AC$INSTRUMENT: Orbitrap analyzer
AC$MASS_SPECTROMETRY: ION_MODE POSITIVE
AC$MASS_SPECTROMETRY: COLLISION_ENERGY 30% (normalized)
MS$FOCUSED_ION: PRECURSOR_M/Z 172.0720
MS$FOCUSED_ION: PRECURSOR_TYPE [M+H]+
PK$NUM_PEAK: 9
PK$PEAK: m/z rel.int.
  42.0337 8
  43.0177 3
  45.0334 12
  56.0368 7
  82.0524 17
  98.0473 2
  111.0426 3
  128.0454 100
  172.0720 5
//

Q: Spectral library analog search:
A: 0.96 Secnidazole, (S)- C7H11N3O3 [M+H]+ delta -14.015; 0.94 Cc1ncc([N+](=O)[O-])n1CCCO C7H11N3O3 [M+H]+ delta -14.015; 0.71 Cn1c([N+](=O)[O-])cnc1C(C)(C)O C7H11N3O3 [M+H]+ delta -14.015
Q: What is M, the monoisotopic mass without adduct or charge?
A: 171.0644
Q: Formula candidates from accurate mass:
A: C6H9N3O3 (+1.9 ppm), C4H11F2N3S (+3.2 ppm)
Q: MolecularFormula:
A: C6H9N3O3
Q: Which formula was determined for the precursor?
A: C6H10N3O3+
Q: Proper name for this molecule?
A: metronidazole
Q: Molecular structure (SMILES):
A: Cc1ncc([N+](=O)[O-])n1CCO
